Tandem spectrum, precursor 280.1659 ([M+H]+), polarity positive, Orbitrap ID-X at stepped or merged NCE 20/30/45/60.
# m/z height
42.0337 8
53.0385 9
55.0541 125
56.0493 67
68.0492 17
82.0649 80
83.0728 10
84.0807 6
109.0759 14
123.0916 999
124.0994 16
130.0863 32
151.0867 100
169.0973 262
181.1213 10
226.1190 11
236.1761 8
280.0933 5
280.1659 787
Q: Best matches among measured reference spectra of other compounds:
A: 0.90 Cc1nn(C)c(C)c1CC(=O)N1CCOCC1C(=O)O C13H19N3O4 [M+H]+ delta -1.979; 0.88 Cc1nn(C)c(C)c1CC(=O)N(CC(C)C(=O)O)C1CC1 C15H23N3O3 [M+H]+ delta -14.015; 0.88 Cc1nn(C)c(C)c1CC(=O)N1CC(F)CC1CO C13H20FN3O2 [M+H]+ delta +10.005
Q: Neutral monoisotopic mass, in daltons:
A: 279.1583
Q: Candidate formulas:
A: C14H21N3O3 (+1.2 ppm), C12H23F2N3S (+2.0 ppm), C9H22ClN7O (+4.3 ppm), C12H26NO4P (-4.7 ppm); 6 CHNOPSFCl formulas within 5 ppm
Q: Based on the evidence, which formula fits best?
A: C14H21N3O3
Q: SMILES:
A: N(CC(=O)O)(CC1CC1)C(=O)Cc1c(C)nn(C)c1C
